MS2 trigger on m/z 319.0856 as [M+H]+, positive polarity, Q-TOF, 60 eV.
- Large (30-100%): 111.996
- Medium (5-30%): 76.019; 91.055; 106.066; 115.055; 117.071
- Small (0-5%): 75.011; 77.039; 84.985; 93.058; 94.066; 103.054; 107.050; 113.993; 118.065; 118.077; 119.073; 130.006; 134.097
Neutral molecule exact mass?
318.0771
Peak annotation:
119.073 C8H9N+; 118.077 C9H10+; 117.071 C9H9+; 115.055 C9H7+; 111.996 C5H3ClN+; 76.019 C5H2N+
Formula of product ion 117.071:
C9H9+
Informative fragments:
77.039 = phenyl
Best-fit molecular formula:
C16H15ClN2O3
Give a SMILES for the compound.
CC(C)(C(=O)O)c1ccc(NC(=O)c2ccc(Cl)cn2)cc1
